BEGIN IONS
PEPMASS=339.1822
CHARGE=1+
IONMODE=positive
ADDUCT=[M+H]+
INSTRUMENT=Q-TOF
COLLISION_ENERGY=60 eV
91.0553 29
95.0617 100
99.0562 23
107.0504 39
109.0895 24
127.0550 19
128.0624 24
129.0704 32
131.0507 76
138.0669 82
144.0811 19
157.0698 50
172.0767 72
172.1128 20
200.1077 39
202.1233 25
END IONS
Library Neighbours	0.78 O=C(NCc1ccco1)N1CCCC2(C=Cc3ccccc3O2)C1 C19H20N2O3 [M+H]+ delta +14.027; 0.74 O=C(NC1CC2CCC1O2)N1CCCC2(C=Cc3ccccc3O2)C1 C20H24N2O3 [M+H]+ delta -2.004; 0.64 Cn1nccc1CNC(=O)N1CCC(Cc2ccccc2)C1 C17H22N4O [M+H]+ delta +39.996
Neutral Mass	338.1743
Formula	C19H22N4O2
Smiles	O=C(NCCn1cccn1)N1CCCC2(C=Cc3ccccc3O2)C1
Name	N-[2-(1H-pyrazol-1-yl)ethyl]spiro[chromene-2,3'-piperidine]-1'-carboxamide
